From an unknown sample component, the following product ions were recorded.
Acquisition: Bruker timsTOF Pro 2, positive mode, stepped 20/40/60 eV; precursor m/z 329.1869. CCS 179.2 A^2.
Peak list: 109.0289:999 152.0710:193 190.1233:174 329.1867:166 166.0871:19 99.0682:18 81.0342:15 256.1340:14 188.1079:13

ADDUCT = [M+H]+
PRECURSOR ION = C19H25N2O3+
FORMULA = C19H24N2O3
RDBE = 9
SMILES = Cc1ccoc1C(=O)N(C)CC1OCCN(C)C1c1ccccc1
NAME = N,3-dimethyl-N-{[(2S,3S)-4-methyl-3-phenylmorpholin-2-yl]methyl}furan-2-carboxamide
